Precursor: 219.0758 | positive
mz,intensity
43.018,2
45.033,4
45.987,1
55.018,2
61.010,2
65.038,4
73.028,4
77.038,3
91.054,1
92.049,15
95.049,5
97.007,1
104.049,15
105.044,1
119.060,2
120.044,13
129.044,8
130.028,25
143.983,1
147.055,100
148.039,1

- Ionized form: [M+H]+
- From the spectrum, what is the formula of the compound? C11H10N2O3
- Exercise: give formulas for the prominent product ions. 147.055 C8H7N2O+; 130.028 C8H4NO+; 129.044 C8H5N2+; 73.028 C3H5O2+; 45.033 C2H5O+
- Identify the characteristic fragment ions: 77.038 = phenyl
- How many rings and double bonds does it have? 8
- Which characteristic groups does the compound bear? carboxylic acid, benzene ring, pyrimidine
- Connectivity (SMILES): O=C(O)CCn1cnc2ccccc2c1=O
- MS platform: Orbitrap ID-X
- CE: 60% (normalized)
